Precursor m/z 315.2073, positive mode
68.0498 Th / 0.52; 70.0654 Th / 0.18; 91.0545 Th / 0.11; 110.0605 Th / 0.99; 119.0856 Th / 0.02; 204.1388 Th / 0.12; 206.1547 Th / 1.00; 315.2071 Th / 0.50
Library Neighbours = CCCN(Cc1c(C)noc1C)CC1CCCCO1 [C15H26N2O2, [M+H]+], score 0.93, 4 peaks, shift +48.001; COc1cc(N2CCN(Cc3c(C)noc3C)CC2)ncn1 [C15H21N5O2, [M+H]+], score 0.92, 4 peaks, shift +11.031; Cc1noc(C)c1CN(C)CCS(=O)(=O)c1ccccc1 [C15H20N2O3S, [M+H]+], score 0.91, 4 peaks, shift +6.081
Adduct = [M+H]+
Neutral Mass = 314.1994
Candidate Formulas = C12H26N8S (-0.3 ppm), C14H29F3N2S (-1.1 ppm), C19H26N2O2 (+1.9 ppm), C18H31ClO2 (-3.9 ppm), C14H27ClN6 (+4.6 ppm); 18 CHNOPSFCl formulas within 10 ppm
Formula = C19H26N2O2
Fragments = 206.1547 C13H20NO+; 204.1388 C13H18NO+; 110.0605 C6H8NO+; 91.0545 C7H7+; 70.0654 C4H8N+; 68.0498 C4H6N+
Smiles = Cc1noc(C)c1CN1CCC(OCCCc2ccccc2)C1
Instrument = Bruker timsTOF Pro 2
Collision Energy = 20/40/60 eV combined
Ccs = 176.7
